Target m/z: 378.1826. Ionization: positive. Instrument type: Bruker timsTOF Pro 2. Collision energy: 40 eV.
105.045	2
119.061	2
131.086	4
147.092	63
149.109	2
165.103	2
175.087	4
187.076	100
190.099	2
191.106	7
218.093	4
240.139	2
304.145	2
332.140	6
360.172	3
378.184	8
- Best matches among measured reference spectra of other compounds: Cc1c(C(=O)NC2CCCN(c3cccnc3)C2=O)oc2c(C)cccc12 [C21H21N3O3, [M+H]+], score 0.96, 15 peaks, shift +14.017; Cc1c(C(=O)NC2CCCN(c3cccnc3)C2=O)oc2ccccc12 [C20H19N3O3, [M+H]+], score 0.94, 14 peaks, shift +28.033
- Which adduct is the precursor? [M+H]+
- Elemental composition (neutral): C22H23N3O3
- Assign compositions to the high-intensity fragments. 332.140 C20H18N3O2+, 187.076 C12H11O2+, 147.092 C9H11N2+
- Give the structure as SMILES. Cc1ccc(C)c2c(C)c(C(=O)NC3CCCN(c4cccnc4)C3=O)oc12
